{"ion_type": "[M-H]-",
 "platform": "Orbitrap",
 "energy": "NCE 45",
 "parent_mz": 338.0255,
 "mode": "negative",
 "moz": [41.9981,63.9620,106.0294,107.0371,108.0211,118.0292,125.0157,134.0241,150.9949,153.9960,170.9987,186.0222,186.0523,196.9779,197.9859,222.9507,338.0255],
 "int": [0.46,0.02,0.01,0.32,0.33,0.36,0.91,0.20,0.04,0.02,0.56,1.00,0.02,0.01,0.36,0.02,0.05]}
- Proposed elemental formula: C15H14ClNO4S
- Enter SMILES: c1cc(OC)ccc1S(=O)(=O)NC(=O)Cc1ccc(Cl)cc1
